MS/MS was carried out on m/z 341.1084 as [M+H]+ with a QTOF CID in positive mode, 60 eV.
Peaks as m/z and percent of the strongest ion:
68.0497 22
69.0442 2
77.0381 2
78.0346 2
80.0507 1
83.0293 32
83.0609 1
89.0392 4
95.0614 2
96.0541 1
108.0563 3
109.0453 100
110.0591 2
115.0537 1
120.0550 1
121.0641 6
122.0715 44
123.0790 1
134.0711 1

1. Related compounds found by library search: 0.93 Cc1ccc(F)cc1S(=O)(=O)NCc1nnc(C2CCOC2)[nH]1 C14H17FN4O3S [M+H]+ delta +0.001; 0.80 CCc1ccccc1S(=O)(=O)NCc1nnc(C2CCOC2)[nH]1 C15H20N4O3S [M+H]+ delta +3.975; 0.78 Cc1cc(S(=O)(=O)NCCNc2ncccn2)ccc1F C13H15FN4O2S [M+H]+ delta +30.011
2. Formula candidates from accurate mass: C14H15ClF2N6 (-1.0 ppm), C14H17FN4O3S (+1.7 ppm), C15H26Cl2O2S (-5.7 ppm), C7H20ClF2N6O3P (+5.9 ppm); 90 CHNOPSFCl formulas within 10 ppm
3. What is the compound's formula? C14H17FN4O3S
4. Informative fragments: 109.0453 = fluorobenzyl, 77.0381 = phenyl
5. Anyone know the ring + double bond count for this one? 8
6. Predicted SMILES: Cc1c(F)cccc1S(=O)(=O)NCc1nnc(C2CCOC2)[nH]1
